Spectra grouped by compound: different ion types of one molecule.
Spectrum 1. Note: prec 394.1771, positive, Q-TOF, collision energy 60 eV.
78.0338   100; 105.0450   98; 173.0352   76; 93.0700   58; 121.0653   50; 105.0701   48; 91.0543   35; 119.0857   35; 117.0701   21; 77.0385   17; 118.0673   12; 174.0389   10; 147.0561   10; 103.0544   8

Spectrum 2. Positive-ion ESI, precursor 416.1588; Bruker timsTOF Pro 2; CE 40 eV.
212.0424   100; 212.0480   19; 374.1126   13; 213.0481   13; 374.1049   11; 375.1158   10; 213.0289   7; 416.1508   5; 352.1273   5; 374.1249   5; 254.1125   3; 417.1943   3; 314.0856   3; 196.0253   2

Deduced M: 393.1698 from 394.1771 as [M+H]+; 393.1696 from 416.1588 as [M+Na]+.
{"formula": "C22H23N3O4", "fragments": "from the [M+Na]+ precursor, 375.1158 C19H18N3NaO4+, 212.0424 C9H7N3NaO2+", "smiles": "c1(C(=O)NC(CC(=O)OC(C)C)c2ccc(C)cc2)cnc2ccccn2c1=O"}
